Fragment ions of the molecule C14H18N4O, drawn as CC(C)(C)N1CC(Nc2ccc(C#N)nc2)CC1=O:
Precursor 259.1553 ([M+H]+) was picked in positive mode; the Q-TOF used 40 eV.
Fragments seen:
tall | 144.056 [C8H6N3+] 146.035 161.082 [C8H9N4+]
medium | 84.044 [C4H6NO+] 93.044 [C5H5N2+] 117.045 [C7H5N2+] 119.024 120.056 [C6H6N3+] 132.056 [C7H6N3+] 185.083 [C10H9N4+] 203.093 [C10H11N4O+]
short | 158.071 [C9H8N3+]
